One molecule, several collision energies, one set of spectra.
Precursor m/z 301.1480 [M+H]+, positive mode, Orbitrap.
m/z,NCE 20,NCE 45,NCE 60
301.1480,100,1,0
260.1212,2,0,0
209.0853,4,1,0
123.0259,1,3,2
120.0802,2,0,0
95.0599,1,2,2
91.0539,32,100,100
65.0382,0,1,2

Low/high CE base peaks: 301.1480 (C16H21N4S+) / 91.0539 (C7H7+).
Question: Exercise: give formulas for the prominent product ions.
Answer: 91.0539 C7H7+
Question: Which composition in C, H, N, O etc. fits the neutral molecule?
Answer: C16H20N4S
Question: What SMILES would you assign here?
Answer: Cc1nsc(N2CC3CN(Cc4ccccc4)CC3C2)n1
